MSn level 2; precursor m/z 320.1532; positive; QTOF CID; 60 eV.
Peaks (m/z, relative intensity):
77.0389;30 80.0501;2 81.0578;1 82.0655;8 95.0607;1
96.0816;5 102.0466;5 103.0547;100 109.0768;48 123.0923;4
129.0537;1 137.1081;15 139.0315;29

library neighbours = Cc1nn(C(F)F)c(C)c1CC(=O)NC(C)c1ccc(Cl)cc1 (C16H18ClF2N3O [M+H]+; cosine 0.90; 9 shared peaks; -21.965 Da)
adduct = [M+H]+
candidate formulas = C13H23FN3O3P (-0.6 ppm), C12H19F2N5O3 (+1.0 ppm), C14H23ClFN3O2 (-1.1 ppm), C17H22ClN3O (+2.5 ppm); 33 CHNOPSFCl formulas within 10 ppm
formula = C17H22ClN3O
fragments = 109.0768 C6H9N2+; 103.0547 C8H7+; 77.0389 C6H5+
smiles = c1(C(C)NC(=O)Cc2c(C)nn(CC)c2C)ccc(Cl)cc1
